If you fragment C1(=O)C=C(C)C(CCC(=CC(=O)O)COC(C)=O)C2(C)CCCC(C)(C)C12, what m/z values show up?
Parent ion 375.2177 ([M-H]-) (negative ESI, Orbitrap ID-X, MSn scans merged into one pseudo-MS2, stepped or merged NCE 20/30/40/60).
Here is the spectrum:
59.014:35[C2H3O2-] 95.050:21[C6H7O-] 113.061:27[C6H9O2-] 157.051:10[C7H9O4-] 189.128:70[C13H17O-] 205.159:100[C14H21O-] 289.216:19[C19H29O2-] 375.215:22[C22H31O5-]
